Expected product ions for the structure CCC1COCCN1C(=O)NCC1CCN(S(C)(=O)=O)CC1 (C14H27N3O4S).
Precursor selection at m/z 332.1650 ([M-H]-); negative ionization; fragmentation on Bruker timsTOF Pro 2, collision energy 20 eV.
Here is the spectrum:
114.0923 0.17 = C6H12NO-, 174.0583 0.10 = C7H12NO2S-, 189.0703 0.15 = C7H13N2O2S-, 217.0656 0.63 = C8H13N2O3S-, 332.1662 1.00 = C14H26N3O4S-
CCS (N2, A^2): 179.0
